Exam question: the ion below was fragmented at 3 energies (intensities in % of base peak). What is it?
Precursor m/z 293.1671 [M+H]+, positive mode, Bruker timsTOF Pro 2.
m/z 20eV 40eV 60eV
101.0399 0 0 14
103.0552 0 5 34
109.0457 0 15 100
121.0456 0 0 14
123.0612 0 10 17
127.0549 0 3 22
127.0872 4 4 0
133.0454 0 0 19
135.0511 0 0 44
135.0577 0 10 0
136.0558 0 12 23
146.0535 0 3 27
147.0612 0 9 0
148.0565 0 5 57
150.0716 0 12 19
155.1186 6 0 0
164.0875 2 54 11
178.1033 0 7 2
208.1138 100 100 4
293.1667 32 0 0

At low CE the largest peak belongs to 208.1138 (C12H15FNO+); by high CE, 109.0457 (C7H6F+) is largest.
Fragments	208.1138 C12H15FNO+, 164.0875 C10H11FN+, 150.0716 C9H9FN+, 148.0565 C9H7FN+, 146.0535 C10H7F+, 136.0558 C8H7FN+, 133.0454 C9H6F+, 127.0549 C7H8FO+
Formula	C16H21FN2O2
Smiles	c1(F)cccc(C2CN(C(C)C(=O)NC3CC3)CCO2)c1
